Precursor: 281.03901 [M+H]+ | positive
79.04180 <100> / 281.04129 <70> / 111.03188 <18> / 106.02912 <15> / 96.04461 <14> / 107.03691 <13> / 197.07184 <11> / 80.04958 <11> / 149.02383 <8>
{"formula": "C12H9FN2O3S", "fragments": "107.03691 C6H5NO+; 106.02912 C6H4NO+; 79.04180 C5H5N+", "smiles": "O=C(Nc1ccc(S(=O)(=O)F)cc1)c1ccncc1", "instrument": "Orbitrap ID-X", "collision_energy": "NCE 45"}
